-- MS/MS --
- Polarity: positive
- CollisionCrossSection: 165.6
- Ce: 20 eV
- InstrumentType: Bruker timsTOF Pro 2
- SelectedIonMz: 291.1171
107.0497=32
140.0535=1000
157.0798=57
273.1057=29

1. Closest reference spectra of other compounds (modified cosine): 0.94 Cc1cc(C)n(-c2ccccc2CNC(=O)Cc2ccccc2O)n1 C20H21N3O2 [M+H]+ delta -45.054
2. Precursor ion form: [M+H]+
3. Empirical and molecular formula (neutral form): C15H18N2O2S
4. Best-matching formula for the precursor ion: C15H19N2O2S+
5. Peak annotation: 157.0798 C7H13N2S+, 140.0535 C7H10NS+, 107.0497 C7H7O+
6. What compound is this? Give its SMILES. CCC(NC(=O)Cc1ccccc1O)c1ncc(C)s1
